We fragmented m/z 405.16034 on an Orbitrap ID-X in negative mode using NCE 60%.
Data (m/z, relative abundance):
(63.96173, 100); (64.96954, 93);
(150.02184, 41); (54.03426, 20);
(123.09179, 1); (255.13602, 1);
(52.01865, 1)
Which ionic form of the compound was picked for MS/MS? [M-H]-. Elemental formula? C19H26N4O4S. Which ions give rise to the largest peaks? 54.03426 C3H4N-. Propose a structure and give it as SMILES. CCCc1cc(C(=O)Nc2ccc(CS(=O)(=O)N3CCOCC3)cc2)n(C)n1.
